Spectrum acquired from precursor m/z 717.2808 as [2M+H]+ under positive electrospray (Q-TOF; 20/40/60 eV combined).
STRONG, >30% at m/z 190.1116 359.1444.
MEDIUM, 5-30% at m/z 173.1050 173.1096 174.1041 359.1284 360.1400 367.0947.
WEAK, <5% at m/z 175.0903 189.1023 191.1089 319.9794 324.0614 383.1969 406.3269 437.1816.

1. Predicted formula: C19H22N2O3S
2. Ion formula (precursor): C38H45N4O6S2+
3. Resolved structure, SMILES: CCc1ccc(S(=O)(=O)N2CCCc3cccc(NC(C)=O)c32)cc1
